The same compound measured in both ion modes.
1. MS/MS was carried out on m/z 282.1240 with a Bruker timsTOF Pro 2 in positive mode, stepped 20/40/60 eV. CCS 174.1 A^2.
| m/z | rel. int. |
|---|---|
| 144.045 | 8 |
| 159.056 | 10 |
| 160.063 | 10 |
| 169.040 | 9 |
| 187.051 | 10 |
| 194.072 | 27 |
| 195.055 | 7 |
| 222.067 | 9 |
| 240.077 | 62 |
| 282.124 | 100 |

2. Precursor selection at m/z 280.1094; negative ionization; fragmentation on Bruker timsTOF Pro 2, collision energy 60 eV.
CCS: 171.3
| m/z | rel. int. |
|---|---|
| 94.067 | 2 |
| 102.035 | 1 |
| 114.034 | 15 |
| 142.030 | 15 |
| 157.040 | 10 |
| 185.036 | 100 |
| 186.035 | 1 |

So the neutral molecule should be 281.1167 from 282.1240 as [M+H]+; 281.1167 from 280.1094 as [M-H]-.
formula: C16H15N3O2
fragments: from the [M-H]- precursor, 185.036 C10H5N2O2-, 157.040 C9H5N2O-, 142.030 C9H4NO-, 114.034 C8H4N-
smiles: CC1CC(C#N)(C(=O)Nc2ccc3cc[nH]c(=O)c3c2)C1
